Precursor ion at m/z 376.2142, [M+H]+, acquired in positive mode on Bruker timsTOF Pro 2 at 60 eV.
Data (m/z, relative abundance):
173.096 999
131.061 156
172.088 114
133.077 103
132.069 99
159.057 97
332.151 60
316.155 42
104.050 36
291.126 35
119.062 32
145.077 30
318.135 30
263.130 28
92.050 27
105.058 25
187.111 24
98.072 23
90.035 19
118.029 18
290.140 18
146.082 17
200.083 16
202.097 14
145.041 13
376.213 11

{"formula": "C22H25N5O", "groups": "amide, aniline nitrogen, benzene ring", "smiles": "Cc1nc(C)n(-c2ccc(C(=O)N3CC(C(C)C)Nc4ccccc43)cc2)n1"}
